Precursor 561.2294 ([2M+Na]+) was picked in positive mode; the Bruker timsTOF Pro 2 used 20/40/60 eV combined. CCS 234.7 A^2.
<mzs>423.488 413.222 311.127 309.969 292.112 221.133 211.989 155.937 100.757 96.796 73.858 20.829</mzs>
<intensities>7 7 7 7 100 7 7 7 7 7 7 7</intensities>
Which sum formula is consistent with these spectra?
C12H19N3O2S
Predicted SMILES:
CCNc1ncc(C(=O)NC2CCCCC2O)s1
